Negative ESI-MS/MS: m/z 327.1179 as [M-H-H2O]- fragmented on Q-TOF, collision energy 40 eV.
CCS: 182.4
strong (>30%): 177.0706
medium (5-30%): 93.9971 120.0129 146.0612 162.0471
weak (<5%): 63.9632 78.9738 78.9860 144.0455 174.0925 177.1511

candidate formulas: C18H22N2O3S (+1.8 ppm), C11H25ClFN4O3P (+5.9 ppm), C16H21F3N2OS (+8.9 ppm); 78 CHNOPSFCl formulas within 10 ppm
formula: C18H22N2O3S
fragments: 177.0706 C6H13N2O2S-, 162.0471 C5H10N2O2S-, 93.9971 CH4NO2S-
rdbe: 9
smiles: CN(Cc1ccc(-c2ccccc2)cc1)C(=O)CS(=O)(=O)N(C)C
